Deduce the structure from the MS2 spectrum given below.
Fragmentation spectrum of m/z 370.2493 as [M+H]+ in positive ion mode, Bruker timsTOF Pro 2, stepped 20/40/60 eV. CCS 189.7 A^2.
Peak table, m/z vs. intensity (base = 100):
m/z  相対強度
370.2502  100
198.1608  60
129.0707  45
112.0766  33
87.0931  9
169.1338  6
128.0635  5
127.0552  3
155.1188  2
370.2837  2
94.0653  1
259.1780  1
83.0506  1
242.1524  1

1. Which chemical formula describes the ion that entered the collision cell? C22H32N3O2+
2. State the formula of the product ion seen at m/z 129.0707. C10H9+
3. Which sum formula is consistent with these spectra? C22H31N3O2
4. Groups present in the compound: amide; lactam; tertiary amine; benzene ring; piperazine
5. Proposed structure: O=C1CCC(N2CCN(C(=O)CC3CCc4ccccc4C3)CC2)CCN1
